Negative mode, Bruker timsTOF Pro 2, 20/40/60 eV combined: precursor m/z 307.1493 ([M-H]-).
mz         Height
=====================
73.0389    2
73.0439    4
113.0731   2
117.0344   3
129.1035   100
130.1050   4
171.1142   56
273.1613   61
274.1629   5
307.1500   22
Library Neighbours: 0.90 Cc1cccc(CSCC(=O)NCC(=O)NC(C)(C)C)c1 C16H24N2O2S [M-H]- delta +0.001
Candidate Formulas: C16H24N2O2S (+2.4 ppm), C21H21FO (-3.5 ppm), C14H26FO4P (+4.2 ppm), C16H21FN2O3 (+9.6 ppm); 26 CHNOPSFCl formulas within 10 ppm
Formula: C16H24N2O2S
Groups: amide, thioether, benzene ring
Smiles: N(C(=O)CNC(=O)CSCc1ccc(C)cc1)C(C)(C)C
